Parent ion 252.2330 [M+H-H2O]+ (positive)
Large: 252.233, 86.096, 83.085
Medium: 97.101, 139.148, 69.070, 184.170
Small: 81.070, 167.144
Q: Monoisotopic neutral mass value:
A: 269.2355
Q: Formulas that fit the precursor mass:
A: C16H31NO2 (+3.0 ppm)
Q: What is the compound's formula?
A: C16H31NO2
Q: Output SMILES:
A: CCCCC1CCC(C(=O)NCC(C)(O)CC)CC1
Q: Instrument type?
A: Bruker timsTOF Pro 2
Q: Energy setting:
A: 20/40/60 eV combined
Q: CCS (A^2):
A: 168.2
